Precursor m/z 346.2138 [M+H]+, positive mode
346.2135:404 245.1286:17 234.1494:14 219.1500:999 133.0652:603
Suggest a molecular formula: C19H27N3O3. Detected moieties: amide, urea, benzene ring, piperazine. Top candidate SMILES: C(NC(=O)N1CCN(C(=O)c2ccc(CC)cc2)CC1)C1CCCO1. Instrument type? Bruker timsTOF Pro 2. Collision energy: 20 eV.
